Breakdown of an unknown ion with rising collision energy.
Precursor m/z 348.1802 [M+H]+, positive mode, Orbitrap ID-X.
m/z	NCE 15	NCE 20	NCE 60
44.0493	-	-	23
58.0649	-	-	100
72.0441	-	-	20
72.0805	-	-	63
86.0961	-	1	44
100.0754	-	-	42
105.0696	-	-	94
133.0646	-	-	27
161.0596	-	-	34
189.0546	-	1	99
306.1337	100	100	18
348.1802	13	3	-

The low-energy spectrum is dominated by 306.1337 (C16H20NO5+), the high-energy spectrum by 58.0649 (C3H8N+).
- Determine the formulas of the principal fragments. 306.1337 C16H20NO5+, 189.0546 C11H9O3+, 161.0596 C10H9O2+, 133.0646 C9H9O+, 105.0696 C8H9+, 100.0754 C5H10NO+, 86.0961 C5H12N+, 72.0805 C4H10N+
- What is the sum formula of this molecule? C19H25NO5
- SMILES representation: CCN(CC)C(=O)COc1ccc2oc(C)c(C(=O)OC(C)C)c2c1
